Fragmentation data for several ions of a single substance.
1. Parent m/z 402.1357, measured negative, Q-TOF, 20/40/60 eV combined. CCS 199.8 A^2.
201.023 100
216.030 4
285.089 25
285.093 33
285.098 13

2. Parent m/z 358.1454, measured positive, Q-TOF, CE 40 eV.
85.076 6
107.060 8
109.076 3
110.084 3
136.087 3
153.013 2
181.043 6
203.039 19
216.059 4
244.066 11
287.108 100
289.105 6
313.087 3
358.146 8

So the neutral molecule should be 357.1375 from 402.1357 as [M+HCOO]-; 357.1381 from 358.1454 as [M+H]+.
{"formula": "C16H19N7OS", "fragments": "from the [M+HCOO]- precursor, 285.093 C13H13N6S-, 201.023 C9H5N4S-", "smiles": "CCNC(=O)N1CCN(c2ccc3nnc(-c4ccsc4)n3n2)CC1", "name": "N-ethyl-4-[3-(thiophen-3-yl)-[1,2,4]triazolo[4,3-b]pyridazin-6-yl]piperazine-1-carboxamide"}
